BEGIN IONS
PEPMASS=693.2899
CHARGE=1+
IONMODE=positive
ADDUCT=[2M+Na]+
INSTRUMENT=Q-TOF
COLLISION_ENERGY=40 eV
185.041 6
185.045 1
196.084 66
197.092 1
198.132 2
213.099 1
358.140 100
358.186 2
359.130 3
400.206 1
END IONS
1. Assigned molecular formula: C17H17N7O
2. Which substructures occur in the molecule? nitrile, urea, benzene ring, imidazole, pyrazole
3. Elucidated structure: N#CCCn1ccc(NC(=O)NCc2ncc(-c3ccccc3)[nH]2)n1
